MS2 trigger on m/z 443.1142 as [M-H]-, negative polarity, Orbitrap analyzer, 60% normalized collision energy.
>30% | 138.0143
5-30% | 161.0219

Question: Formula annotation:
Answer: C21H23F3O5S
Question: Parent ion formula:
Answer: C21H22F3O5S-
Question: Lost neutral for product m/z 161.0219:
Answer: C14H18O4S
Question: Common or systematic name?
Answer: Seladelpar
Question: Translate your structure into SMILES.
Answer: S(CC(COc1ccc(C(F)(F)F)cc1)OCC)c1ccc(OCC(=O)O)c(C)c1
